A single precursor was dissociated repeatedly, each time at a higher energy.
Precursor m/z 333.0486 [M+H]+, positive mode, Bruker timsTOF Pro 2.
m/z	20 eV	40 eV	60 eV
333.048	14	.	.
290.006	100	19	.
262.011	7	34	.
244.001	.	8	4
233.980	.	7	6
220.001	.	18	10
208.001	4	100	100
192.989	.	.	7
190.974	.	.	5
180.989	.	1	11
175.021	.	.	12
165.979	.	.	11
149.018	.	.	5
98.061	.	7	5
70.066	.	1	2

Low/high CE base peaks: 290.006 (C12H8N3O2S2+) / 208.001 (C8H6N3S2+).
FRAGMENTS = 290.006 C12H8N3O2S2+, 262.011 C11H8N3OS2+, 220.001 C9H6N3S2+, 208.001 C8H6N3S2+
FORMULA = C14H12N4O2S2
SMILES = CN1CC(C(=O)Nc2nc3ccc4scnc4c3s2)CC1=O
